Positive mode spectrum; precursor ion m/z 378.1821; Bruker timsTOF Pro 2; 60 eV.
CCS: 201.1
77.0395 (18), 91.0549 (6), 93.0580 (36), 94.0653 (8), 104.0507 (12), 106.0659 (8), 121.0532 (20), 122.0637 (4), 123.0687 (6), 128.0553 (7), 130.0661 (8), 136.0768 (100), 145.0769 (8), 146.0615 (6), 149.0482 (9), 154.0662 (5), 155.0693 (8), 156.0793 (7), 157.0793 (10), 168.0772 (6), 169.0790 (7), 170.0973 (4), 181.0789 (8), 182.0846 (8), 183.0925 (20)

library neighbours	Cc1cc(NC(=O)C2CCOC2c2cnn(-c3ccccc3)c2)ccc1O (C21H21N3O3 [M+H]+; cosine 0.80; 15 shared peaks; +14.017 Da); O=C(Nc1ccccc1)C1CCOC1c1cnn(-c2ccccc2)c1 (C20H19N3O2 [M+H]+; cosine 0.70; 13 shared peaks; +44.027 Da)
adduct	[M+H]+
formula	C22H23N3O3
fragments	183.0925 C12H11N2+; 136.0768 C8H10NO+; 121.0532 C7H7NO+; 93.0580 C6H7N+; 77.0395 C6H5+
groups	amide; methoxy; benzene ring; pyrazole
smiles	COc1ccc(NC(=O)C2CCOC2c2cnn(-c3ccccc3)c2)c(C)c1
